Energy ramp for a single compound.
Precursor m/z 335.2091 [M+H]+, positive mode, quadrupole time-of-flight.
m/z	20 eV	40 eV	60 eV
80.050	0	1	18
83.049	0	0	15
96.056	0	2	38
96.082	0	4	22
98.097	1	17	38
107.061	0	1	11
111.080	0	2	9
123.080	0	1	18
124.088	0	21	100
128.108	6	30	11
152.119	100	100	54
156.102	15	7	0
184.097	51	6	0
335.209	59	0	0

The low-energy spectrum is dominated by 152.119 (C8H14N3+), the high-energy spectrum by 124.088 (C6H10N3+).
Label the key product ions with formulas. 184.097 C9H14NO3+; 156.102 C8H14NO2+; 152.119 C8H14N3+; 128.108 C7H14NO+; 124.088 C6H10N3+; 107.061 C6H7N2+; 98.097 C6H12N+; 96.082 C6H10N+. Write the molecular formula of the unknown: C17H26N4O3. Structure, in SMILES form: CCn1nc(NC(=O)CN2CCCCC(OC)C2=O)cc1C1CC1.
